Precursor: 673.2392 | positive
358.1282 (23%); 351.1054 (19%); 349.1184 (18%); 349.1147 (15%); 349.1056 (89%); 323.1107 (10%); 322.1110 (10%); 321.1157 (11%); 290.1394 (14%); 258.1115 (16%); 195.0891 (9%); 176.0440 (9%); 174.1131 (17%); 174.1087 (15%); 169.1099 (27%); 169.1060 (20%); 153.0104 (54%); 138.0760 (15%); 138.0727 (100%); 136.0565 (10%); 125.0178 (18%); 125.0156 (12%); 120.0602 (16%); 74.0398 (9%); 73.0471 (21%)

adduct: [2M+Na]+
formula: C15H17F2N3O3
fragments: 138.0727 C5H10F2NO+; 136.0565 C5H8F2NO+; 120.0602 C5H8F2N+; 74.0398 C3H5FN+
name: N-[(4-cyano-3-methoxyphenyl)methyl]-4,4-difluoro-2-(hydroxymethyl)pyrrolidine-1-carboxamide
smiles: COc1cc(CNC(=O)N2CC(F)(F)CC2CO)ccc1C#N
instrument: Bruker timsTOF Pro 2
collision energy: 60 eV
ccs: 234.6
